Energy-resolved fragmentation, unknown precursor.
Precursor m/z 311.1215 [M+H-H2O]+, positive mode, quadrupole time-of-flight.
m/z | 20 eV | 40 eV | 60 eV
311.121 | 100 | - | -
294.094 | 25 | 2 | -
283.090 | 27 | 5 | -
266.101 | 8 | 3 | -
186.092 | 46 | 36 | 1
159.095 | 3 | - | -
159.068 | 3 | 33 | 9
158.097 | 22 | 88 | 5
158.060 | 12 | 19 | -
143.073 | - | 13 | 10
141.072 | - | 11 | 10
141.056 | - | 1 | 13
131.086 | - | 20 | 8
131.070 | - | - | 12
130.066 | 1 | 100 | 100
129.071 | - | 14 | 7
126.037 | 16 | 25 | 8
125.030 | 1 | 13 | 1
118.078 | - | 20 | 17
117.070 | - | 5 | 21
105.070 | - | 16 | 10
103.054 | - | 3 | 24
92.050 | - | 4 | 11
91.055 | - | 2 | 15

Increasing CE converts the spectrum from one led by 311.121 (C18H19N2OS+) to one led by 130.066 (C9H8N+).
Question: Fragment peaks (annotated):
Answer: 283.090 C16H15N2OS+, 186.092 C12H12NO+, 159.068 C10H9NO+, 158.097 C11H12N+, 158.060 C10H8NO+, 143.073 C10H9N+, 141.056 C10H7N+, 131.086 C10H11+
Question: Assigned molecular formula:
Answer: C18H20N2O2S
Question: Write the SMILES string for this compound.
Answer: Cc1ccc(S(=O)CC(=O)NC2(c3ccccc3)CCC2)nc1
Question: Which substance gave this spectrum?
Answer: 2-[(5-methylpyridin-2-yl)sulfinyl]-N-(1-phenylcyclobutyl)acetamide
